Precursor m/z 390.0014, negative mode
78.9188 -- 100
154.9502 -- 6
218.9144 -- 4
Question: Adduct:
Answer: [M+HCOO]-
Question: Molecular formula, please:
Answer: C13H16BrNO3S
Question: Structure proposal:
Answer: C=C(C)CNC(=O)CCS(=O)(=O)c1cccc(Br)c1
Question: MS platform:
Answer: Bruker timsTOF Pro 2
Question: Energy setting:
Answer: 60 eV
Question: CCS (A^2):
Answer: 177.8
